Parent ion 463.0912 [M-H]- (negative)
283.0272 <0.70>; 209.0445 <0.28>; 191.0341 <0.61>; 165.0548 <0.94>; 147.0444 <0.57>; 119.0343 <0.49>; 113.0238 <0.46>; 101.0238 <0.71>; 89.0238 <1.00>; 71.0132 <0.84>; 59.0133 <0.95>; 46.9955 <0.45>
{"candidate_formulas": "C18H23F2N2O6PS (+0.5 ppm), C18H24O12S (-0.8 ppm), C15H22ClN6O7P (+1.9 ppm), C20H16ClF3N6O2 (+2.0 ppm), C14H27Cl2FN6O2S2 (-2.9 ppm); 206 CHNOPSFCl formulas within 5 ppm", "formula": "C18H24O12S", "name": "paederosidic acid", "smiles": "CSC(=O)OCC1=CC(O)C2C(C(=O)O)=COC(OC3OC(CO)C(O)C(O)C3O)C12", "instrument": "Orbitrap ID-X", "collision_energy": "30% (normalized)"}
